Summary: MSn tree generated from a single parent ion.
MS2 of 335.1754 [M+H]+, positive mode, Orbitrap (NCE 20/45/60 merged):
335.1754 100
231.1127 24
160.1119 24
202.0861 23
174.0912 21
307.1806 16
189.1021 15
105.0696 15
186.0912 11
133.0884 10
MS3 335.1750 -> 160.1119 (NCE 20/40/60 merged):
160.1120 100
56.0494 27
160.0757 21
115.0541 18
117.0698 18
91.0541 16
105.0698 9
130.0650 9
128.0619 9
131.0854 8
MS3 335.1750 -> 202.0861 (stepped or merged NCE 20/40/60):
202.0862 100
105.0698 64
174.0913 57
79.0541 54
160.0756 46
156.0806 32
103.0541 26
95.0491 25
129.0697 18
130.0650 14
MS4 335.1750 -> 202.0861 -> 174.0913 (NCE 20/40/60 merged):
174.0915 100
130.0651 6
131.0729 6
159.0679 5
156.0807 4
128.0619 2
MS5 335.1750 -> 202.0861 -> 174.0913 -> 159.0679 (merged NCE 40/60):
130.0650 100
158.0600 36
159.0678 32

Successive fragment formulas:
C21H23N2O2+ -(C10H9NO2)-> C11H14N+
C21H23N2O2+ -(C9H11N)-> C12H12NO2+ -(CO)-> C11H12NO+ -(CH3)-> C10H9NO+
FORMULA: C21H22N2O2
SMILES: Cc1ccc(N2C(=O)CC(N3CCc4ccccc4C3)C2=O)cc1C
